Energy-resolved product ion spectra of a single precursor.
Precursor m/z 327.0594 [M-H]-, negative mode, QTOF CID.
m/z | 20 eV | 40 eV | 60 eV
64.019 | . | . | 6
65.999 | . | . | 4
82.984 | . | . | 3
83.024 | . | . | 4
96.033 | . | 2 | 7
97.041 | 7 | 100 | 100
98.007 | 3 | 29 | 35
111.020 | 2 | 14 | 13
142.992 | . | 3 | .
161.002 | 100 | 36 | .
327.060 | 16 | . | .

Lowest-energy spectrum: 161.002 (C4H5N2O3S-) on top. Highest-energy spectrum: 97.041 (C4H5N2O-) on top.
Peak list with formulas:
161.002 C4H5N2O3S-; 98.007 C4H4NS-; 97.041 C4H5N2O-
Predicted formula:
C12H16N4O3S2
Compound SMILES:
Cc1cnc(C(NS(=O)(=O)c2c(N)noc2C)C2CC2)s1
